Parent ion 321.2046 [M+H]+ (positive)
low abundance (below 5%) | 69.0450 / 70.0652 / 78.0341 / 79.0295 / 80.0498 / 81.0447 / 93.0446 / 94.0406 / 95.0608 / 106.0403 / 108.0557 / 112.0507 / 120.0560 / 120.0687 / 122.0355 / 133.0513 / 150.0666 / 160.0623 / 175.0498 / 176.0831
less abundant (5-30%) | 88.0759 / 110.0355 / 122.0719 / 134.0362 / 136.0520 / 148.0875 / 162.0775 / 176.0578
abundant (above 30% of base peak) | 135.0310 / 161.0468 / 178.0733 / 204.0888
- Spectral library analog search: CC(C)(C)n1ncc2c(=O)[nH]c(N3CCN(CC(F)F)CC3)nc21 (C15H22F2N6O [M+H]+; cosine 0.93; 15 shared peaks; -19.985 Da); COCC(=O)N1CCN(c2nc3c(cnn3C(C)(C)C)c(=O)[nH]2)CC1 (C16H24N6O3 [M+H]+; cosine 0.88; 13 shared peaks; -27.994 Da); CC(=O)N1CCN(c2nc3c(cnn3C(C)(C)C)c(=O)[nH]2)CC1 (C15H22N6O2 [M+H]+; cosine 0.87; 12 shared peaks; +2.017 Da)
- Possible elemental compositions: C15H24N6O2 (+3.9 ppm), C20H26F2O (+6.7 ppm), C10H24F4N6O (+8.0 ppm); 18 CHNOPSFCl formulas within 10 ppm
- What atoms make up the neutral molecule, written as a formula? C15H24N6O2
- Please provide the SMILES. CC(C)(C)n1ncc2c(=O)[nH]c(N3CCN(CCO)CC3)nc21
- MS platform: Bruker timsTOF Pro 2
- Energy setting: 60 eV
